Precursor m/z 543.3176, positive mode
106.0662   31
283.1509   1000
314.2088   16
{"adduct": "[2M+Na]+", "neutral_mass": "260.1637", "formula": "C14H20N4O", "smiles": "O=C(Nc1cn[nH]c1)N1CC2CC3CC(C2)CC1C3", "name": "N-(1H-pyrazol-4-yl)-4-azatricyclo[4.3.1.1,3,8]undecane-4-carboxamide", "instrument": "Bruker timsTOF Pro 2", "collision_energy": "60 eV", "ccs": "243.1"}
